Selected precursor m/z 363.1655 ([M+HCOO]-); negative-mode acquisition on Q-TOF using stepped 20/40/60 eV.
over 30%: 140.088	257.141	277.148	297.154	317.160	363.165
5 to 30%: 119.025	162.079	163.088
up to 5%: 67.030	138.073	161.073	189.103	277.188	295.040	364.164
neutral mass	318.1667
precursor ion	C15H22F3N4O3-
fragments	317.160 C14H20F3N4O-; 297.154 C14H19F2N4O-; 140.088 C8H11FN-
neutral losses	CH2O2 (formic acid from the adduct) to 317.160
formula	C14H21F3N4O
rdbe	5
groups	urea; pyrazole; trifluoromethyl
smiles	O=C(NCCn1cccn1)NC1CCCCC1CC(F)(F)F
